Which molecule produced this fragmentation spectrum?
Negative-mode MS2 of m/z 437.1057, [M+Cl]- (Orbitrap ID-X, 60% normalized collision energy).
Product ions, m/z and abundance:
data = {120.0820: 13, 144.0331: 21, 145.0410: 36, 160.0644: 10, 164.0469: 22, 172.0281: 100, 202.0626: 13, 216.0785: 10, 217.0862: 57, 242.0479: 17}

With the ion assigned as [M+Cl]-, the free molecule has mass 437.1057 - 34.9694 = 402.1363.
Accurate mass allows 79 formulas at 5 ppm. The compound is C19H22N4O4S (+0.3 ppm, 11 rings plus double bonds).
Explaining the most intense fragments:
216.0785 C11H10N3O2-, loss of C8H12ClNO2S
202.0626 C10H8N3O2-, loss of C9H14ClNO2S
145.0410 C8H5N2O-, loss of C11H17ClN2O3S
120.0820 C8H10N-, loss of C11H12ClN3O4S
Substructures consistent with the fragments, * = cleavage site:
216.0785 *c1cc(-c2[nH]ncc2C(=O)N(C)C)oc1C
145.0410 *c1cn[nH]c1-c1cc(*)c(C)o1
120.0820 *N(CC)c1ccccc1
Answer: 5-{4-[ETHYL(PHENYL)SULFAMOYL]-5-METHYLFURAN-2-YL}-N,N-DIMETHYL-1H-PYRAZOLE-4-CARBOXAMIDE; C19H22N4O4S; CCN(c1ccccc1)S(=O)(=O)c1cc(-c2[nH]ncc2C(=O)N(C)C)oc1C
